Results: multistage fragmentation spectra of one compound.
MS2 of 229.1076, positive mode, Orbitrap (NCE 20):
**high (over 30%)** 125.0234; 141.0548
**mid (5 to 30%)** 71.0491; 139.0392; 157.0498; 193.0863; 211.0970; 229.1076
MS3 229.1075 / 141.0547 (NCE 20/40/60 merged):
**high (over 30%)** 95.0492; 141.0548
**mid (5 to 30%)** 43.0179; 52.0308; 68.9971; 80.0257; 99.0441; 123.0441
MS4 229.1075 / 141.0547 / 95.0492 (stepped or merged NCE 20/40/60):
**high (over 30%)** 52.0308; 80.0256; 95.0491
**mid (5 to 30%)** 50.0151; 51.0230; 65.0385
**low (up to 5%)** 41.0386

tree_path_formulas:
C11H17O5+, minus C4H8O2 gives C7H9O3+, minus CH2O2 gives C6H7O+
Determine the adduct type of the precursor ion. [M+H]+. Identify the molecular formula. C11H16O5. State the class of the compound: Pyrans / Pyranones and derivatives. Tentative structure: CCCC(O)C(O)c1cc(OC)cc(=O)o1. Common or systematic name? (1'S,2'R)-LL-P880gamma.
